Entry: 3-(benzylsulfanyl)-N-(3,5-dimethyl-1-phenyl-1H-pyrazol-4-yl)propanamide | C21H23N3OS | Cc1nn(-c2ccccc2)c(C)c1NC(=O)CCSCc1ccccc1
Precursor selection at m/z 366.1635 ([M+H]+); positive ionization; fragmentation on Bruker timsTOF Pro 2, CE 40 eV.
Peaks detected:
91.054 Th, 100.0 [C7H7+] / 95.060 Th, 8.9 [C5H7N2+] / 171.092 Th, 12.2 [C11H11N2+] / 186.103 Th, 17.6 [C11H12N3+] / 187.111 Th, 19.1 / 188.118 Th, 20.3 [C11H14N3+] / 214.098 Th, 23.2 [C12H12N3O+] / 242.129 Th, 42.7 [C14H16N3O+]
Collision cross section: 191.2
